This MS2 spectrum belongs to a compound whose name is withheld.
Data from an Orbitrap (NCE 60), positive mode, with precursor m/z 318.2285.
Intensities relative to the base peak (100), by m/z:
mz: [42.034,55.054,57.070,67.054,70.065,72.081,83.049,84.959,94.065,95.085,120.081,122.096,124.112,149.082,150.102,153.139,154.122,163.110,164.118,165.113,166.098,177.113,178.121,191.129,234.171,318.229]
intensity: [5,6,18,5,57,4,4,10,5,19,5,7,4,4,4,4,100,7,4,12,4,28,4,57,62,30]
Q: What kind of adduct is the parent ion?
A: [M+H]+
Q: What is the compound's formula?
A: C17H27N5O
Q: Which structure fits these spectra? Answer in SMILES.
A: CCCCC(=O)N1CCN(c2cnnc(N3CCCC3)c2)CC1
